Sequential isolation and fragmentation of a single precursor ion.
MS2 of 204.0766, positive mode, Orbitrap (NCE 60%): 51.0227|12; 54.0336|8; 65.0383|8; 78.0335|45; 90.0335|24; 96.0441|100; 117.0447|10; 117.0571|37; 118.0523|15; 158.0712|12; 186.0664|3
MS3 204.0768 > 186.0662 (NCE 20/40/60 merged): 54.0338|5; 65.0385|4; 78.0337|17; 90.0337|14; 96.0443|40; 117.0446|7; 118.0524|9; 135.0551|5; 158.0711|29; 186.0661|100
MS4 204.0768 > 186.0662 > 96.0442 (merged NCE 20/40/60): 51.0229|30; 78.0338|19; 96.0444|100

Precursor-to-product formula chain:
C10H10N3O2+ -(H2O)-> C10H8N3O+
Ion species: [M+H]+. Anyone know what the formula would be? C10H9N3O2. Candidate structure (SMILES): c1c(C(=O)O)nn(-c2ccccn2)c1C.
